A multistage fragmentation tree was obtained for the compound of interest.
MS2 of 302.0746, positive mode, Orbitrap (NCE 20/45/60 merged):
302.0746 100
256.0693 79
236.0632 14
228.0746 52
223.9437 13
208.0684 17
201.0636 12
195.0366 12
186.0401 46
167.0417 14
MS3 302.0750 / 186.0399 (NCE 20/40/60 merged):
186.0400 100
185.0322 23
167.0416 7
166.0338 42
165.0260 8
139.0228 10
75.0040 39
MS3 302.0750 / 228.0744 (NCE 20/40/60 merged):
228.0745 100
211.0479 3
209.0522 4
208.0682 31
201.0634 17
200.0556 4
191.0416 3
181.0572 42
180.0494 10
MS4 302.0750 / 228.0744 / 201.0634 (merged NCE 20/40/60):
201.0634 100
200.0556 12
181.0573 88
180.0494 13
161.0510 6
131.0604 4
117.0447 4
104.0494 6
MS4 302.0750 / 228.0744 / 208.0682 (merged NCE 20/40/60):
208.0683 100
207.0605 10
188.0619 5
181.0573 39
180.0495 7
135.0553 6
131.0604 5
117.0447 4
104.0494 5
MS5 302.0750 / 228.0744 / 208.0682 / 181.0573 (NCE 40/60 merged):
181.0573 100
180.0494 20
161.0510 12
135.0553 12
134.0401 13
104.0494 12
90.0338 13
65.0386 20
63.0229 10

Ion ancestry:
C12H11F3N3O3+, minus C4H6NO3 gives C8H5F3N2+
C12H11F3N3O3+, minus C2H2O3 gives C10H9F3N3+, minus CHN gives C9H8F3N2+
C12H11F3N3O3+, minus C2H2O3 gives C10H9F3N3+, minus FH gives C10H8F2N3+, minus CHN gives C9H7F2N2+
1. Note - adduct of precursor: [M+H]+
2. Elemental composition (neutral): C12H10F3N3O3
3. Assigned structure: CC(NC(=O)c1ccn2cc(C(F)(F)F)nc2c1)C(=O)O
